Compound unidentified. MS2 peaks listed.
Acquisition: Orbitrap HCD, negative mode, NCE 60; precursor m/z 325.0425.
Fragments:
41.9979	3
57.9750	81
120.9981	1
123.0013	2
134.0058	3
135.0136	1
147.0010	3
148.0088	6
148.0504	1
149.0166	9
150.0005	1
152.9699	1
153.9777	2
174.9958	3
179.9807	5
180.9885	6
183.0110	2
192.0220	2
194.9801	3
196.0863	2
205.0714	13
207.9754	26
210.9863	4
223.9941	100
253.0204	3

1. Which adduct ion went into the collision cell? [M-H]-
2. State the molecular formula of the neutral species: C12H14N4O3S2
3. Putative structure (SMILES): CCOC(=O)N1CCc2c(sc3[nH]c(=S)n(N)c(=O)c23)C1
